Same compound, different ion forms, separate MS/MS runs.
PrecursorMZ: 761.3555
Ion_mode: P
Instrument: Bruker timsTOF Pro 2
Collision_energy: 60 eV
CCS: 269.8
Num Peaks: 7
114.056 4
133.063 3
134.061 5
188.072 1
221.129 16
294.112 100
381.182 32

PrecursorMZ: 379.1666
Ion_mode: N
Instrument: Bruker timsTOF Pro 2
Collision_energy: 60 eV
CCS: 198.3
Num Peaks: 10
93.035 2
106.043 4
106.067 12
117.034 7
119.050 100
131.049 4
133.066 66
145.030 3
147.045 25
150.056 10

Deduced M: 380.1741 from 761.3555 as [2M+H]+, 380.1739 from 379.1666 as [M-H]-.
Question: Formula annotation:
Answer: C22H24N2O4
Question: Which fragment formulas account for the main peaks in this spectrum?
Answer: from the [M-H]- precursor, 147.045 C9H7O2-, 133.066 C9H9O-, 119.050 C8H7O-, 117.034 C8H5O-, 106.067 C7H8N-
Question: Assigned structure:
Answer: Cc1c(NC(=O)C2COc3ccccc3C2)cccc1C(=O)N1CCOCC1
